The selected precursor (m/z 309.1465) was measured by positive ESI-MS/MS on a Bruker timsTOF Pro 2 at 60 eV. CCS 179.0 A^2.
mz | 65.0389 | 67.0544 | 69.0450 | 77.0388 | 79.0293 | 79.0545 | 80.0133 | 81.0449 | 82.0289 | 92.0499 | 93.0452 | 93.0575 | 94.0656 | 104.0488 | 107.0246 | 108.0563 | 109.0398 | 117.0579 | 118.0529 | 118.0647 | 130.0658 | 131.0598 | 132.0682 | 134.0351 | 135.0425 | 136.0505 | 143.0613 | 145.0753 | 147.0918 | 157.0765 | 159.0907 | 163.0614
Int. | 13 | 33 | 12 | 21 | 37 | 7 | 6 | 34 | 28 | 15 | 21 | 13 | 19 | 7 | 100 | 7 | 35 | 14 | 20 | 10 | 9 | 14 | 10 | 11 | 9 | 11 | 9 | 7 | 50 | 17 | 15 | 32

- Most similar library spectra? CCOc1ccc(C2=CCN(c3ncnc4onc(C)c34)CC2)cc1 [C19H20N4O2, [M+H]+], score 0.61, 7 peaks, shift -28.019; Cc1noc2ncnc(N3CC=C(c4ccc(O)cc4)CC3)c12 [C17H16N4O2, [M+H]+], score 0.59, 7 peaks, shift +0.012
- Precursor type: [M+H]+
- Neutral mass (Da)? 308.1386
- Formula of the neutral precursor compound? C16H16N6O
- Can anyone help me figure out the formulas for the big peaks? 163.0614 C7H7N4O+; 147.0918 C9H11N2+; 93.0452 C5H5N2+; 81.0449 C4H5N2+; 79.0293 C4H3N2+
- List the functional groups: pyrimidine
- Candidate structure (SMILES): Cc1noc2ncnc(N3CC(c4ncc(C5CC5)cn4)C3)c12
